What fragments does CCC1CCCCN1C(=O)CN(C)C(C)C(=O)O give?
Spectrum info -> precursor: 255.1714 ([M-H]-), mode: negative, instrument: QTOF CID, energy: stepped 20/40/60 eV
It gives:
255.171 <100> C13H23N2O3-
142.050 <23> C6H8NO3-
114.056 <73> C5H8NO2-
98.061 <28> C5H8NO-
71.013 <3> C3H3O2-
